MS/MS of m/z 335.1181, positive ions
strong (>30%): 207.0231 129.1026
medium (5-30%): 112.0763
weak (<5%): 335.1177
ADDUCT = [M+H]+
NEUTRAL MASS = 334.1100
FORMULA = C15H18N4O3S
FRAGMENTS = 207.0231 C9H7N2O2S+; 129.1026 C6H13N2O+; 112.0763 C6H10NO+
GROUPS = amide, methoxy, urea, benzene ring, piperidine, thiazole
SMILES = COc1cccc2sc(NC(=O)N3CCC(C(N)=O)CC3)nc12
INSTRUMENT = Bruker timsTOF Pro 2
COLLISION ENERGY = 20 eV
CCS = 177.4
